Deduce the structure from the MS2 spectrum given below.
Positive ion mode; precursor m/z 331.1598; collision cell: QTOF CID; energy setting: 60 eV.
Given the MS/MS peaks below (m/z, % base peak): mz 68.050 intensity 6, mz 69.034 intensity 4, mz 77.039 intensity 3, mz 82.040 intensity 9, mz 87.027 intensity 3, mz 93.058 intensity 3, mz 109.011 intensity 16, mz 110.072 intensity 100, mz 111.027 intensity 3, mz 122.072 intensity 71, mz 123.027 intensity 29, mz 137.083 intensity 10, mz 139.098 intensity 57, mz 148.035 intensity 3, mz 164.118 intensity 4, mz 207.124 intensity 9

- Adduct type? [M+H]+
- Formula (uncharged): C17H22N4OS
- Compound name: 3-methyl-2-(phenylsulfanyl)-N-({5H,6H,7H-pyrrolo[2,1-c][1,2,4]triazol-3-yl}methyl)butanamide
- SMILES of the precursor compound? CC(C)C(Sc1ccccc1)C(=O)NCc1nnc2n1CCC2
